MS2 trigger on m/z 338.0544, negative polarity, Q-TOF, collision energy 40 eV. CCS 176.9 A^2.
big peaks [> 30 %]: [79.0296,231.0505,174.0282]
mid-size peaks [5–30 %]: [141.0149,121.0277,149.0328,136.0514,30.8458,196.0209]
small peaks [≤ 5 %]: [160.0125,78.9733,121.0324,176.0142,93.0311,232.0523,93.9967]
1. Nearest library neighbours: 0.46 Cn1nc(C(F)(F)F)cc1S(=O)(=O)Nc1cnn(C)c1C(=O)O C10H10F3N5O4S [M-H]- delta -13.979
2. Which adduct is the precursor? [M-H]-
3. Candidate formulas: C10H12F3N5O3S (+1.1 ppm), C14H14ClN3O5 (-1.5 ppm), C11H13F3N3O4P (+6.2 ppm), C12H15F2NO6S (+8.4 ppm); 97 CHNOPSFCl formulas within 10 ppm
4. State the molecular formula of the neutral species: C10H12F3N5O3S
5. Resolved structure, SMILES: Cn1cc(-c2noc(CCNS(C)(=O)=O)n2)c(C(F)(F)F)n1
